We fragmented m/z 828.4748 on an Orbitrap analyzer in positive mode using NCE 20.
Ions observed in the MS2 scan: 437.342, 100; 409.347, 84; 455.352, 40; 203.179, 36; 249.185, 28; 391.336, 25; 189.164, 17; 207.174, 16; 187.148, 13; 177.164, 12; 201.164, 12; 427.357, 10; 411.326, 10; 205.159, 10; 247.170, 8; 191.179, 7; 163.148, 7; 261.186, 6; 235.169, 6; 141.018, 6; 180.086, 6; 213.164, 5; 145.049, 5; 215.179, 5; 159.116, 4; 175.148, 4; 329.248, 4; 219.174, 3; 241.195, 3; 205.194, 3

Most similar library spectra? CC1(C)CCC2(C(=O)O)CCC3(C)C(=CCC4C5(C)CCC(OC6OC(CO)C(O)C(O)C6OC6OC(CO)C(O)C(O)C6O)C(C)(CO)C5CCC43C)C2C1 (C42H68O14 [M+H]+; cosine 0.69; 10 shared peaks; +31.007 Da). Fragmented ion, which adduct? [M+NH4]+. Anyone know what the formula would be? C42H66O15. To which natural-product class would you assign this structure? Terpenoids; Triterpenoids. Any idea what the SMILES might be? CC1(C)CCC2(C(=O)OC3OC(CO)C(O)C(O)C3O)CCC3(C)C(=CCC4C5(C)CC(O)C(OC6OC(C(=O)O)C(O)C(O)C6O)C(C)(C)C5CCC43C)C2C1. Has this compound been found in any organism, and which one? Galium rivale.
